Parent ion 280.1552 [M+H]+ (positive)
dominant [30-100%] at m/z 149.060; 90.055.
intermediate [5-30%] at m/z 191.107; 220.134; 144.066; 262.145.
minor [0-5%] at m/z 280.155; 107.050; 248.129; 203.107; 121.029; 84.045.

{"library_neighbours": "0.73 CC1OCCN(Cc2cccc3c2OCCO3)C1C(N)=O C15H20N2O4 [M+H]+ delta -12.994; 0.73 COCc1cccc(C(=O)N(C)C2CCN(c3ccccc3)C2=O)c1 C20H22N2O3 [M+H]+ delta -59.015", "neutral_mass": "279.1471", "candidate_formulas": "C12H22FNO5 (-1.0 ppm), C15H21NO4 (+3.1 ppm), C13H26FNS2 (-4.1 ppm), C13H18FN5O (-5.8 ppm); 15 CHNOPSFCl formulas within 10 ppm", "formula": "C15H21NO4", "fragments": "191.107 C12H15O2+, 149.060 C9H9O2+, 90.055 C3H8NO2+", "smiles": "COC(=O)CNC(=O)CCOc1ccc(C(C)C)cc1", "name": "methyl 2-{3-[4-(propan-2-yl)phenoxy]propanamido}acetate", "instrument": "Bruker timsTOF Pro 2", "collision_energy": "20 eV", "ccs": "174.6"}
